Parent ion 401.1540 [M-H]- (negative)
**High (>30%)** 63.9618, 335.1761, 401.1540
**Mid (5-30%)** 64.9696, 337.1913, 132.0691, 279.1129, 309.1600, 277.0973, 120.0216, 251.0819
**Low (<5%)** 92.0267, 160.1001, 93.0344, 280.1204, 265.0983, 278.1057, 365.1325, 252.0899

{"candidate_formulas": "C21H26N2O4S (-0.1 ppm), C21H32ClFS2 (-1.3 ppm), C14H23FN8O3S (+3.7 ppm); 70 CHNOPSFCl formulas within 5 ppm", "formula": "C21H26N2O4S", "smiles": "O=S1(=O)CCCCN1c1ccc(NC(=O)c2ccc(OCCCC)cc2)cc1", "instrument": "Orbitrap ID-X, MSn scans merged into one pseudo-MS2", "collision_energy": "merged NCE 20/30/40/60"}
